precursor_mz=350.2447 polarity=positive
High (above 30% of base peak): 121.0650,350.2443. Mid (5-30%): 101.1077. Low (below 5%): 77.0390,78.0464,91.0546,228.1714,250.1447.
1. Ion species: [M+H]+
2. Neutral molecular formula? C19H31N3O3
3. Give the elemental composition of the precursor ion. C19H32N3O3+
4. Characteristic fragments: 121.0650 = methoxybenzyl, 91.0546 = benzyl/tropylium, 77.0390 = phenyl
5. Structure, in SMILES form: COc1ccc(COCC(=O)NCC(C)(C)N2CCN(C)CC2)cc1
6. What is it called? 2-[(4-methoxyphenyl)methoxy]-N-[2-methyl-2-(4-methylpiperazin-1-yl)propyl]acetamide
7. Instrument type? Bruker timsTOF Pro 2
8. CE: 20/40/60 eV combined
9. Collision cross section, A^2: 186.3
